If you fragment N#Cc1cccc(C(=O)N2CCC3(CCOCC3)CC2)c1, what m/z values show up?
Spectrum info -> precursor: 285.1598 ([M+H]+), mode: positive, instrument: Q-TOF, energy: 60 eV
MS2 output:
Tall (>30%):
102.0347 [C7H4N+] 130.0295 [C8H4NO+]
Medium (5-30%):
75.0237 [C6H3+] 120.0457 [C7H6NO+] 130.0409 [C9H6O+]
Short (<5%):
77.0400 [C6H5+] 91.0550 [C7H7+]
CCS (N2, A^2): 174.7
